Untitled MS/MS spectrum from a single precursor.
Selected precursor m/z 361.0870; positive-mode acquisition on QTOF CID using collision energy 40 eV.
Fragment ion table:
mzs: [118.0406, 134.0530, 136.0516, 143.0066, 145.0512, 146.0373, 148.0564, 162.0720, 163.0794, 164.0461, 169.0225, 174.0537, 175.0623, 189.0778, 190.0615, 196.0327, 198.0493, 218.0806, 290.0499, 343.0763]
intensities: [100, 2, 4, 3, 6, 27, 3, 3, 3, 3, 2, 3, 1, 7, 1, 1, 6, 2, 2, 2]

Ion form [M+H]+; neutral M computed as 361.0870 - 1.0073 = 360.0797.
Formula: C17H14ClFN4O2, +2.2 ppm, RDBE 12 (one of 135 candidates at 10 ppm).
Here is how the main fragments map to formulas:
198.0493 C10H10ClFN+, loss of C7H5N3O2
162.0720 C10H9FN+, loss of C7H6ClN3O2
148.0564 C9H7FN+, loss of C8H8ClN3O2
145.0512 C7H5N4+, loss of C10H10ClFO2
Which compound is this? 2-(2-chloro-4-fluorophenyl)-4-{3H-imidazo[4,5-b]pyridine-5-carbonyl}morpholine, C17H14ClFN4O2, SMILES O=C(c1ccc2nc[nH]c2n1)N1CCOC(c2ccc(F)cc2Cl)C1.
